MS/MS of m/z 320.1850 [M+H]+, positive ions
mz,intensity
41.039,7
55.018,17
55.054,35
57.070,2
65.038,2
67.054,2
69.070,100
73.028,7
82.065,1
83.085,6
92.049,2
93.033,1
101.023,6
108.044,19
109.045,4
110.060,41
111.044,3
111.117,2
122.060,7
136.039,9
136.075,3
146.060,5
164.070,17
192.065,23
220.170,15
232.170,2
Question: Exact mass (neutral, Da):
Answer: 319.1784
Question: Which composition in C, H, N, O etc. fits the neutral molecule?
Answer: C18H25NO4
Question: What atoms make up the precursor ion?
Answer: C18H26NO4+
Question: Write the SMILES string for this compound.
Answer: O=C(O)CCC(=O)Nc1ccc(OCCC2CCCCC2)cc1
Question: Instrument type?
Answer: Orbitrap ID-X
Question: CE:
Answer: NCE 60
